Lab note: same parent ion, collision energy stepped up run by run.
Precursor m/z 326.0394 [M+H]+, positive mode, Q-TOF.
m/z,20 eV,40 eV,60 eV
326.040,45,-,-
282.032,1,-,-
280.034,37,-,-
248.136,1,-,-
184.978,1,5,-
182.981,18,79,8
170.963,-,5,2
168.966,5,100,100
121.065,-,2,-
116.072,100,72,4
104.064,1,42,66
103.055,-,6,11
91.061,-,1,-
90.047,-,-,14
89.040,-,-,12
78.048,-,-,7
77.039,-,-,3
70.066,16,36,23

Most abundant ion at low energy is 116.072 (C5H10NO2+); at high energy it is 168.966 (C7H6Br+).
Question: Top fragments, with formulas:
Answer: 280.034 C13H15BrNO+, 182.981 C8H8Br+, 168.966 C7H6Br+, 116.072 C5H10NO2+, 104.064 C8H8+, 103.055 C8H7+, 90.047 C7H6+, 89.040 C7H5+
Question: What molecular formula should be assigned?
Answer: C14H16BrNO3
Question: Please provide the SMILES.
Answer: O=C(O)C1CCCN1C(=O)CCc1ccc(Br)cc1
